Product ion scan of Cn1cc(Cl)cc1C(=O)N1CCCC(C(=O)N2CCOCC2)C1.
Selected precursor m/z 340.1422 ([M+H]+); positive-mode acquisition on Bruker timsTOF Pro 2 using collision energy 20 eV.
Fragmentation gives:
strong (>30%): 225.124 [C11H17N2O3+] 340.143 [C16H23ClN3O3+]
medium (5-30%): 142.006 [C6H5ClNO+] 253.075 [C12H14ClN2O2+]
weak (<5%): 114.056 [C5H8NO2+] 197.129 [C10H17N2O2+]
CCS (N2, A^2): 180.0
